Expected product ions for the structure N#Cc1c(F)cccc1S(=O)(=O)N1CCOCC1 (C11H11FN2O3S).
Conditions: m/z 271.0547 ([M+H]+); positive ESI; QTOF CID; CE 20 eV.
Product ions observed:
Big peaks (>30%): 86.0608, 87.0689, 227.0289, 271.0560
Mid-size peaks (5-30%): 162.0738, 163.0661
CCS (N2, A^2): 148.7
